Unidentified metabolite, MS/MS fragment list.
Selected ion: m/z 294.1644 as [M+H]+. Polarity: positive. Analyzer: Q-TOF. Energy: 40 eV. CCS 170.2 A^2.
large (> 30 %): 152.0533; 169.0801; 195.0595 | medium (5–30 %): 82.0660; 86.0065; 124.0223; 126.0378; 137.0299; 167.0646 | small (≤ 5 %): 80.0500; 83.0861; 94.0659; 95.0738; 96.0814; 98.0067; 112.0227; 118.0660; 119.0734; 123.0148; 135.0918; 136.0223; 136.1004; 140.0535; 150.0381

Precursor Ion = C15H24N3OS+
Formula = C15H23N3OS
Name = N-cyclohexyl-4-(1,3-thiazol-2-yl)piperidine-1-carboxamide
Smiles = O=C(NC1CCCCC1)N1CCC(c2nccs2)CC1
